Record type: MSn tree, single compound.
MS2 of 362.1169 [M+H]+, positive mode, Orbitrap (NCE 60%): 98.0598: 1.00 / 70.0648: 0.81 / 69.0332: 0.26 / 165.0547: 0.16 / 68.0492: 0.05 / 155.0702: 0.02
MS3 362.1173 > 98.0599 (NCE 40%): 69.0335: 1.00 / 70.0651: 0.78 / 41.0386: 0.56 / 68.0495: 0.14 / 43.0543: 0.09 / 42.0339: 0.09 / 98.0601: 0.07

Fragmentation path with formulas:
C17H20N3O4S+ -(C12H12N2O3S)-> C5H8NO+
FORMULA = C17H19N3O4S
CLASS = Benzene and substituted derivatives / Methoxybenzenes
NAME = 3,4-dimethoxy-N-[(2-oxopyrrolidin-1-yl)methyl]-N-(1,3-thiazol-2-yl)benzamide
SMILES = COc1ccc(C(=O)N(CN2CCCC2=O)c2nccs2)cc1OC
